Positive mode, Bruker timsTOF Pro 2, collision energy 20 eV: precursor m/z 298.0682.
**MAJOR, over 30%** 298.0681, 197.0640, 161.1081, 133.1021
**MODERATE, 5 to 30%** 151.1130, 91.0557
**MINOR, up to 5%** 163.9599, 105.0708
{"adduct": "[M+H]+", "neutral_mass": "297.0606", "precursor_ion": "C12H16N3O2S2+", "fragments": "197.0640 C10H13O2S+; 133.1021 C10H13+; 91.0557 C7H7+", "formula": "C12H15N3O2S2", "smiles": "S(=O)(=O)(Nc1nncs1)c1ccc(CC(C)C)cc1"}
